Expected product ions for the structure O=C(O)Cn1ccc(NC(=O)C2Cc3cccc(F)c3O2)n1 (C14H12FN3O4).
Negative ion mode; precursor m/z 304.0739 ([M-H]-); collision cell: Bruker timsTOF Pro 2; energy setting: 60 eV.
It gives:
mz,intensity,formula
81.0327,14,
89.0392,15,C7H5-
111.0244,6,C9H3-
115.0182,4,C8H3O-
117.0339,5,C8H5O-
135.0249,15,C8H4FO-
137.0411,100,C8H6FO-
162.0359,6,C9H5FNO-
CCS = 200.3
